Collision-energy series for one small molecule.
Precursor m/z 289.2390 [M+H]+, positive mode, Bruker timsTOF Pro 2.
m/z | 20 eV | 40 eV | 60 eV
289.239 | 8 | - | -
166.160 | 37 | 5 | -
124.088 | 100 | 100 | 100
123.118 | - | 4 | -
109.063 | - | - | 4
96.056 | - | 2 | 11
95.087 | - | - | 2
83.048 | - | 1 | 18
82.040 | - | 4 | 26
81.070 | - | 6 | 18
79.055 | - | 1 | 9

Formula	C17H28N4
Smiles	CC1=CCCC(C)C1CNC(C)c1nnc2n1CCCC2
